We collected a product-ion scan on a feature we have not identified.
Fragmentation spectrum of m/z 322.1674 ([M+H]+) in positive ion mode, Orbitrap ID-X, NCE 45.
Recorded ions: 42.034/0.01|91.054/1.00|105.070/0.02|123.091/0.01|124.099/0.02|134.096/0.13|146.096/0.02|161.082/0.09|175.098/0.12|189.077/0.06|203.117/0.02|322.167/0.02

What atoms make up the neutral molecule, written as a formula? C18H19N5O. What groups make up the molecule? lactam; aniline nitrogen; benzene ring; pyridine; piperazine; imidazole. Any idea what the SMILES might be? n1c(N2CCN(Cc3ccccc3)C(=O)C2)n(C)c2ncccc12.
